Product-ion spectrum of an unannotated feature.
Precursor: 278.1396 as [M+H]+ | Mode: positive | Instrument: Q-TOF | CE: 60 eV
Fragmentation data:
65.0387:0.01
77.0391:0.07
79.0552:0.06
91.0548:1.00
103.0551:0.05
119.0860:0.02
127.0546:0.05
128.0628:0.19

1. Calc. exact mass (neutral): 277.1314
2. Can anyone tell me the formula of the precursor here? C15H20NO4+
3. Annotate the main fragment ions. 128.0628 C10H8+; 127.0546 C10H7+; 91.0548 C7H7+; 79.0552 C6H7+; 77.0391 C6H5+
4. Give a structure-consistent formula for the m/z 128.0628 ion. C10H8+
5. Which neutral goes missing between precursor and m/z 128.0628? C5H12NO4
6. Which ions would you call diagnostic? 77.0391 = phenyl
7. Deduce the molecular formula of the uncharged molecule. C15H19NO4
8. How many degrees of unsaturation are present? 7
9. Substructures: ester, amide, alcohol, methoxy, benzene ring
10. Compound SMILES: COC(=O)CCNC(=O)C1(c2ccccc2)CC(O)C1
